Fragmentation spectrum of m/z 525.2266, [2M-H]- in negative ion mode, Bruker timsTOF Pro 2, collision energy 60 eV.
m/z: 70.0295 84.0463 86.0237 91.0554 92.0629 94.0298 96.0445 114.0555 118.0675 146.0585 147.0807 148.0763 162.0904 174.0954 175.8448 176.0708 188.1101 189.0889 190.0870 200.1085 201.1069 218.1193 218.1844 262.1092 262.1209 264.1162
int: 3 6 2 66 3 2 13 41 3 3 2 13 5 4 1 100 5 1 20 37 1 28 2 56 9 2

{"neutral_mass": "263.1158", "formula": "C14H17NO4", "smiles": "O=C(O)c1cccc(CCNC(=O)C2CCCO2)c1"}
